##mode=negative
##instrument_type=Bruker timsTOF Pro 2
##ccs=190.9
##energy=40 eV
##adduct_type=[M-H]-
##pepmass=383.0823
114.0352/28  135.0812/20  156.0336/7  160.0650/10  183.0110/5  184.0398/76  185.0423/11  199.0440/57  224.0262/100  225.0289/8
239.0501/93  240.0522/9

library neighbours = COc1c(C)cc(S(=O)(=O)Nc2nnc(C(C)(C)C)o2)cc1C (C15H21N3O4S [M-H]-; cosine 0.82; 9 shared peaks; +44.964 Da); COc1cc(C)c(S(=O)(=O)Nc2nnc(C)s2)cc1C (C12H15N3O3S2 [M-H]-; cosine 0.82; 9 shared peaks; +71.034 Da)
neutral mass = 384.0892
candidate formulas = C18H16N4O4S (+0.9 ppm), C13H14ClF5N6 (+1.9 ppm), C9H16F4N4O8 (-2.2 ppm), C13H19F6O4P (-7.7 ppm); 178 CHNOPSFCl formulas within 10 ppm
formula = C18H16N4O4S
precursor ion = C18H15N4O4S-
fragments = 199.0440 C9H11O3S-; 183.0110 C8H7O3S-; 135.0812 C9H11O-
smiles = COc1cc(C)c(S(=O)(=O)Nc2nnc(-c3cccc(C#N)c3)o2)cc1C
